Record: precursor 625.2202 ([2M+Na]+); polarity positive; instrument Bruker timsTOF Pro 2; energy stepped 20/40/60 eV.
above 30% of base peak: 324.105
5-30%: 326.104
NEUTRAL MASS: 301.1148
FORMULA: C14H20FNO3S
